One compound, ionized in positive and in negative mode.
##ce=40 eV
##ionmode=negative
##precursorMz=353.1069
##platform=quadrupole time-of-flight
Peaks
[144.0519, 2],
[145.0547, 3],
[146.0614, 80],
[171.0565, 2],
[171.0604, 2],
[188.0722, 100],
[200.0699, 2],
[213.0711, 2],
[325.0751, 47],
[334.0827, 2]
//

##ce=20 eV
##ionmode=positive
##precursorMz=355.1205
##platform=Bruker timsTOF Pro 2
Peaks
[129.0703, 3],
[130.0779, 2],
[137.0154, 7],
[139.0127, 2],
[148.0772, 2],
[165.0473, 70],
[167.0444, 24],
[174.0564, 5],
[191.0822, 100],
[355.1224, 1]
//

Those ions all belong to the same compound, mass 354.1142 from 353.1069 as [M-H]-; 354.1132 from 355.1205 as [M+H]+.
Question: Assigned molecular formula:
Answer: C20H19ClN2O2
Question: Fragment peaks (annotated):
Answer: from the [M-H]- precursor, 325.0751 C18H14ClN2O2-; 146.0614 C9H8NO-
Question: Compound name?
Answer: N-[1-(4-chlorophenyl)cyclobutyl]-2-oxo-1,2,3,4-tetrahydroquinoline-6-carboxamide
Question: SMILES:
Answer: O=C1CCc2cc(C(=O)NC3(c4ccc(Cl)cc4)CCC3)ccc2N1
